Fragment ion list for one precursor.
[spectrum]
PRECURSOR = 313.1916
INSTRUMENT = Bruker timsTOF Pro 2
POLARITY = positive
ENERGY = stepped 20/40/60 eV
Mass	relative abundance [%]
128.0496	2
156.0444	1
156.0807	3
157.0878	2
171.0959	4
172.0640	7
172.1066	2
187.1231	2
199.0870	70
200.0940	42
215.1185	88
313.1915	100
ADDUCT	[M+H]+
FORMULA	C19H24N2O2
SMILES	C1COCCC1(C)NC(=O)c1cc(C(C)C)nc2ccccc12
